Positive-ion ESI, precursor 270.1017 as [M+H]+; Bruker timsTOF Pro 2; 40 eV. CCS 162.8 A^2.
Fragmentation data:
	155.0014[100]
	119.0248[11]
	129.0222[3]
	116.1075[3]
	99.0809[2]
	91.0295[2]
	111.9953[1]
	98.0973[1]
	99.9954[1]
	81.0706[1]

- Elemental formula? C12H16ClN3O2
- Proposed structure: CC1(CO)CCCN1C(=O)Nc1cncc(Cl)c1
